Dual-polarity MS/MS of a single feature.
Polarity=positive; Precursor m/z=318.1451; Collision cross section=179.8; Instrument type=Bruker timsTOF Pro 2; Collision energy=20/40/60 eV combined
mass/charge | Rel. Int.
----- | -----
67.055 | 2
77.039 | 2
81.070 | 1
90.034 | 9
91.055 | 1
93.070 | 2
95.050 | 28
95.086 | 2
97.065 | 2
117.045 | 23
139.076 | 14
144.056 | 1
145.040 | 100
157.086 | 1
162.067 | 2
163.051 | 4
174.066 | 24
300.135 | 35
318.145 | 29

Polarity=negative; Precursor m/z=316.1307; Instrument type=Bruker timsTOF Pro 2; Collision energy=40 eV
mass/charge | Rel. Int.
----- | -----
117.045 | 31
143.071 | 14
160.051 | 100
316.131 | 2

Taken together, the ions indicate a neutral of 317.1378 from 318.1451 as [M+H]+; 317.1380 from 316.1307 as [M-H]-.
FORMULA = C16H19N3O4
FRAGMENTS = from the [M-H]- precursor, 160.051 C8H6N3O-; 143.071 C7H11O3-; 117.045 C7H5N2-
SMILES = c1ccc2nc(C(=O)NCC(C(=O)O)C3CCOCC3)cn2c1
NAME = 3-({imidazo[1,2-a]pyridin-2-yl}formamido)-2-(oxan-4-yl)propanoic acid
